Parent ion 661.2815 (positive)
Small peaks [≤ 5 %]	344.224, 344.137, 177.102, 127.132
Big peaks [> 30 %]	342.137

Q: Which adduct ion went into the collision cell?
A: [2M+Na]+
Q: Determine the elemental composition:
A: C15H21N5OS
Q: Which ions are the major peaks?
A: 342.137 C15H21N5NaOS+
Q: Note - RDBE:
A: 8
Q: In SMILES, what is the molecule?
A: CC(N)C1CCCN(C(=O)c2cn(Cc3cccs3)nn2)C1
Q: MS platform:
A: Bruker timsTOF Pro 2
Q: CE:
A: stepped 20/40/60 eV
Q: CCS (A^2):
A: 265.5
